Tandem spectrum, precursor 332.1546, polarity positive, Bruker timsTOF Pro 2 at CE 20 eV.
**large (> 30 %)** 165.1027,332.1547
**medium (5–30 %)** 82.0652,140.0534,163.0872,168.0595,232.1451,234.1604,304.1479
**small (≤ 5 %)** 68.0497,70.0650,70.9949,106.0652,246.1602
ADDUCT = [M+H]+
CANDIDATE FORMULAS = C16H27ClNO2P (+1.6 ppm), C16H21N5OS (+1.9 ppm), C13H17N9O2 (-9.7 ppm); 42 CHNOPSFCl formulas within 10 ppm
FORMULA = C16H21N5OS
RDBE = 9
SMILES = c1(OC2CCN(Cc3csnn3)C2)cccnc1N1CCCC1
